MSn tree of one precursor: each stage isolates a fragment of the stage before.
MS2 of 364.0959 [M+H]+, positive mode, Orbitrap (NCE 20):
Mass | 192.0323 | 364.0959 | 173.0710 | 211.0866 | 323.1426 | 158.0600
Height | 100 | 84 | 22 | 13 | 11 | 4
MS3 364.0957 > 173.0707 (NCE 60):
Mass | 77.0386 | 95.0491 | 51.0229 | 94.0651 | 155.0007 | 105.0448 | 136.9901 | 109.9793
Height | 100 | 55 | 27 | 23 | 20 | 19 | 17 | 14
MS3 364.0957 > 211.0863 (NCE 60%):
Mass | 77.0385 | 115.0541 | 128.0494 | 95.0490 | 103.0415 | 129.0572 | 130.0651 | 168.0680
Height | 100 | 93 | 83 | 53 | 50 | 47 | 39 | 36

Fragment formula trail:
C19H15ClN5O+ -(C9H6ClN3)-> C10H9N2O+
C19H15ClN5O+ -(C6H4ClN3)-> C13H11N2O+
Predicted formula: C19H14ClN5O. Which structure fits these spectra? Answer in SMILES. N#Cc1cnc(N2CC(n3nc(-c4ccccc4)ccc3=O)C2)c(Cl)c1.
